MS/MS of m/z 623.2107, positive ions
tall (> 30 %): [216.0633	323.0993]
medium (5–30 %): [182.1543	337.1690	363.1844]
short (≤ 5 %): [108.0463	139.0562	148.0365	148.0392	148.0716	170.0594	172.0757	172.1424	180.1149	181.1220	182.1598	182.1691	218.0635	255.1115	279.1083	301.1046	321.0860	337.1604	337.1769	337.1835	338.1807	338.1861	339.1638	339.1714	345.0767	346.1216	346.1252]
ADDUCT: [2M+Na]+
FORMULA: C16H16N2O4
SMILES: Cc1c[nH]cc1C(=O)N1CCOc2ccccc2C1C(=O)O
NAME: 4-(4-methyl-1H-pyrrole-3-carbonyl)-2,3,4,5-tetrahydro-1,4-benzoxazepine-5-carboxylic acid
INSTRUMENT: Bruker timsTOF Pro 2
COLLISION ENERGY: stepped 20/40/60 eV
CCS: 246.3
